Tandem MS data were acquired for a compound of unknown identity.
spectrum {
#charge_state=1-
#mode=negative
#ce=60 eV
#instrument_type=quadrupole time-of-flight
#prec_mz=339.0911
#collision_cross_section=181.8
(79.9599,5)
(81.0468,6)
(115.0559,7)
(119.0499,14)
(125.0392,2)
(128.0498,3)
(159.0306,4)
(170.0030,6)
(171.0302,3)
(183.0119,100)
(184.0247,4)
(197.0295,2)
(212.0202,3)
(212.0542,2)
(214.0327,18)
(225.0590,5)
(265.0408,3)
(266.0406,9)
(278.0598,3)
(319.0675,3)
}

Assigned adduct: [M-H]-. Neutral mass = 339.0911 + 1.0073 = 340.0984 Da.
89 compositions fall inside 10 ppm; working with C17H16N4O2S (-3.0 ppm; RDBE 12).
Key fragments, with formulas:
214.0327 C12H8NOS-, loss of C5H7N3O
81.0468 C4H5N2-, loss of C13H10N2O2S
Bond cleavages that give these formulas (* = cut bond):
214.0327 *c1sc(C)c(-c2ccccc2)c1C(N)=O
81.0468 *c1ccnn1C
Here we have N-(3-carbamoyl-5-methyl-4-phenylthiophen-2-yl)-1-methyl-1H-pyrazole-5-carboxamide, C17H16N4O2S, whose SMILES is C(N)(=O)c1c(NC(=O)c2ccnn2C)sc(C)c1-c1ccccc1.
